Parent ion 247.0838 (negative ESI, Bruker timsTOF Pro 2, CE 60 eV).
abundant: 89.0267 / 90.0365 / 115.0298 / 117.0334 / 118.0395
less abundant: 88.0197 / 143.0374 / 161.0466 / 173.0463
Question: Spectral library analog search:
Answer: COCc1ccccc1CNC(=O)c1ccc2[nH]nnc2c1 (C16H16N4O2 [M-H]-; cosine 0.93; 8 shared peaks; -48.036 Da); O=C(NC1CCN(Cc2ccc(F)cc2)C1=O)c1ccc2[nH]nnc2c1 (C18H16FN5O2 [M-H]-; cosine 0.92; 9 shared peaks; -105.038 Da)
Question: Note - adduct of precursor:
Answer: [M-H]-
Question: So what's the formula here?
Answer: C11H12N4O3
Question: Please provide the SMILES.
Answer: CC(CNC(=O)c1ccc2[nH]nnc2c1)C(=O)O
